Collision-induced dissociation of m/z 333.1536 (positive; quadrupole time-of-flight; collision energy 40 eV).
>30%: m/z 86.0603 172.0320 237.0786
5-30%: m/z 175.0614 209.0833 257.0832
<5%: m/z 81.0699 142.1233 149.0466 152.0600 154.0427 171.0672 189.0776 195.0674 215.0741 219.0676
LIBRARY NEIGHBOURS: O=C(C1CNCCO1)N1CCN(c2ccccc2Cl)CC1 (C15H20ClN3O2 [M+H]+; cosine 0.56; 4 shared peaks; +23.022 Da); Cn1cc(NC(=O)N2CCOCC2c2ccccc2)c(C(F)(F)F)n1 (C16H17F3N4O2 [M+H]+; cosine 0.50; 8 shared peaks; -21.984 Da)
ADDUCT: [M+H]+
FORMULA: C14H19F3N4O2
PRECURSOR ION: C14H20F3N4O2+
FRAGMENTS: 237.0786 C10H10FN4O2+, 172.0320 C6H4F2N3O+, 86.0603 C4H8NO+
SMILES: Cn1cc(NC(=O)N2CCOCC2CC2CC2)c(C(F)(F)F)n1
NAME: 3-(cyclopropylmethyl)-N-[1-methyl-3-(trifluoromethyl)-1H-pyrazol-4-yl]morpholine-4-carboxamide
